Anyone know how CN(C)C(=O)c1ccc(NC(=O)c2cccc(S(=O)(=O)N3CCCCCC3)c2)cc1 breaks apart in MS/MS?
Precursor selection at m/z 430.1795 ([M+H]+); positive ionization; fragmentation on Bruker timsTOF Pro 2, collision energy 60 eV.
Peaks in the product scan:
<mz_array>72.046 77.040 93.035 98.098 104.027 105.035 120.021 121.030 168.996 190.124 195.068 198.056 223.063 224.072 241.098 266.085</mz_array>
<intensity_array>0.08 0.12 0.11 0.25 0.08 1.00 0.08 0.78 0.55 0.44 0.08 0.30 0.11 0.21 0.08 0.18</intensity_array>
